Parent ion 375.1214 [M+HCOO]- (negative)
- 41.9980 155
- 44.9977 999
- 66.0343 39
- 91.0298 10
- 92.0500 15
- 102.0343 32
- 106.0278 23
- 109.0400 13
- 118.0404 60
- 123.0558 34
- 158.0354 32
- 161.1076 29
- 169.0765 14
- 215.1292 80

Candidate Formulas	C14H25ClF2O2S (0.0 ppm), C10H24ClN4O4P (+2.5 ppm), C15H15FN6O2 (-2.6 ppm), C8H20F2N8S2 (+3.5 ppm), C13H24ClFO6 (-4.1 ppm); 33 CHNOPSFCl formulas within 5 ppm
Formula	C15H15FN6O2
Precursor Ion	C16H16FN6O4-
Fragments	158.0354 C8H4N3O-; 123.0558 C6H7N2O-; 118.0404 C6H4N3-; 66.0343 C4H4N-; 41.9980 CNO-
Diagnostic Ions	41.9980 = cyanate
Smiles	Cc1noc(C2CC(F)CN2C(=O)Cn2nnc3ccccc32)n1
Instrument	Orbitrap ID-X
Collision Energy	60% (normalized)
